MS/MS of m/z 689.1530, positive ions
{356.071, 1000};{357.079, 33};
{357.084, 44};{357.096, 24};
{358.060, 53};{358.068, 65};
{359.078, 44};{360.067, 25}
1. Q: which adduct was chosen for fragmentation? [2M+Na]+
2. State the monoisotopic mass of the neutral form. 333.0817
3. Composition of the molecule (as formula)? C12H19N3O4S2
4. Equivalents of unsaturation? 5
5. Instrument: Bruker timsTOF Pro 2
6. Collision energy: 20 eV
7. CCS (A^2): 244.8
